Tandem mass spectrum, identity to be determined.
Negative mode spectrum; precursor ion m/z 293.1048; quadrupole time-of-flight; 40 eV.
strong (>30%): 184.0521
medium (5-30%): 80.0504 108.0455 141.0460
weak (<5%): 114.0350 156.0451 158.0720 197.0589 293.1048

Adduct [M-H]- -> M = 293.1048 + 1.0073 = 294.1121 Da
31 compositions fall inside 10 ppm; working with C16H14N4O2 (+1.4 ppm; RDBE 12).
Observed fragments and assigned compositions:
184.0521 C10H6N3O-, loss of C6H7NO
141.0460 C9H5N2-, loss of C7H8N2O2
108.0455 C6H6NO-, loss of C10H7N3O
80.0504 C5H6N-, loss of C11H7N3O2
Identified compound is 1-methyl-2-oxo-N-[3-(1H-pyrazol-5-yl)phenyl]-1,2-dihydropyridine-4-carboxamide; C16H14N4O2; Cn1ccc(C(=O)Nc2cccc(-c3ccn[nH]3)c2)cc1=O
